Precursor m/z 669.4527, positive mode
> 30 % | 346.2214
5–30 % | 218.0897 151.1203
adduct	[2M+Na]+
formula	C16H29N5O2
smiles	CCN1CCCN(C(=O)NCCCc2nc(C(C)C)no2)CC1
name	4-ethyl-N-{3-[3-(propan-2-yl)-1,2,4-oxadiazol-5-yl]propyl}-1,4-diazepane-1-carboxamide
instrument	Bruker timsTOF Pro 2
collision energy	stepped 20/40/60 eV
ccs	256.4
